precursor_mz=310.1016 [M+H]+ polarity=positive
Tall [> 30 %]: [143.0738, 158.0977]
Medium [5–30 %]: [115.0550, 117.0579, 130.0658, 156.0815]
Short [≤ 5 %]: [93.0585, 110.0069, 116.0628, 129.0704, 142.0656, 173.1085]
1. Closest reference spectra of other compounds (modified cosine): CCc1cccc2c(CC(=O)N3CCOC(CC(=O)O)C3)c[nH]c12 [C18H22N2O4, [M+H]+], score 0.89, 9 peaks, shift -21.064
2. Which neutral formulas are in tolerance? C6H18ClF2N7OS (-2.2 ppm), C17H15N3OS (+2.4 ppm), C15H17FNO3P (+4.3 ppm), C12H21FNO3PS (-6.7 ppm), C11H15ClF3N5 (-8.0 ppm); 47 CHNOPSFCl formulas within 10 ppm
3. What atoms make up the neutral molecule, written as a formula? C17H15N3OS
4. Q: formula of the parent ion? C17H16N3OS+
5. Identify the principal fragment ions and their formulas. 158.0977 C11H12N+, 143.0738 C10H9N+, 130.0658 C9H8N+
6. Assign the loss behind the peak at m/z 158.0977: C6H4N2OS
7. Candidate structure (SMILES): c1csc(-c2noc(CN3CC4(CC4)c4ccccc43)n2)c1
8. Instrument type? Bruker timsTOF Pro 2
9. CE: stepped 20/40/60 eV
10. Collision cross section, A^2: 237.7
